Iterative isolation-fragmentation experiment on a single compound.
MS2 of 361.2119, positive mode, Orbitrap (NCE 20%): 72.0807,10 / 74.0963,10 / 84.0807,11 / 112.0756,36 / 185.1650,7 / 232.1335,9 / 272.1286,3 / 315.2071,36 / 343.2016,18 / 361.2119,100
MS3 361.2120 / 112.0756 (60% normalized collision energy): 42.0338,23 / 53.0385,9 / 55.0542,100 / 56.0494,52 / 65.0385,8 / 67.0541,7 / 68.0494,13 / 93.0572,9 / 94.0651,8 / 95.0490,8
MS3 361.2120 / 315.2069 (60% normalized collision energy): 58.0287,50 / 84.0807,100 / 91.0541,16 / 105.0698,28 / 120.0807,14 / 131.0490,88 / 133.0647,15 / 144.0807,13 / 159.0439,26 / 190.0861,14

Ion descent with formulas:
C20H29N2O4+, minus C14H19NO3 gives C6H10NO+
C20H29N2O4+, minus CH2O2 gives C19H27N2O2+
- Which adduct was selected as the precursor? [M+H]+
- Neutral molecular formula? C20H28N2O4
- Structure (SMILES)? CC(C)N(C)C(=O)C1CCN(C(=O)CCc2ccc(C(=O)O)cc2)CC1
